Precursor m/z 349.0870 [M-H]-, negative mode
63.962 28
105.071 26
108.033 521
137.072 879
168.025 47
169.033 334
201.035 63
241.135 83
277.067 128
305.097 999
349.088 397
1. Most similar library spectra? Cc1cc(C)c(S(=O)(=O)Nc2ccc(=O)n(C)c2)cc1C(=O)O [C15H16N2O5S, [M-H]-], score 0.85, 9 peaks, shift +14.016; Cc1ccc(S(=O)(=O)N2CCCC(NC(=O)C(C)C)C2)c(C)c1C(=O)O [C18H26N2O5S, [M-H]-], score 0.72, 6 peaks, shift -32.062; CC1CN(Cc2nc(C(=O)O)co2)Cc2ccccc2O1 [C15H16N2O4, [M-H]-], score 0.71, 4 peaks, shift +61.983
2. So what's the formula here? C16H18N2O5S
3. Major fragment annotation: 305.097 C15H17N2O3S-; 277.067 C13H13N2O3S-; 169.033 C8H9O2S-; 137.072 C7H9N2O-; 108.033 C5H4N2O-
4. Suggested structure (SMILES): CCn1cccc(NS(=O)(=O)c2cc(C)c(C)c(C(=O)O)c2)c1=O
5. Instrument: Bruker timsTOF Pro 2
6. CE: stepped 20/40/60 eV
7. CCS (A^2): 172.7
